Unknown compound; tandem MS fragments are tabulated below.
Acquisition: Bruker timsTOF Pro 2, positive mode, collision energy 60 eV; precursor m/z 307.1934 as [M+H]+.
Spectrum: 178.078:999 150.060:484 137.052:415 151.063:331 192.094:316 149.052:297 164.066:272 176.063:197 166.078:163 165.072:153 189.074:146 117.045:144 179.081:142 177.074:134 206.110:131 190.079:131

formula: C16H23FN4O
smiles: C(C)(CO)N1CCCN(c2nc3c(F)cccc3n2C)CC1
name: 2-[4-(4-fluoro-1-methyl-1H-1,3-benzodiazol-2-yl)-1,4-diazepan-1-yl]propan-1-ol
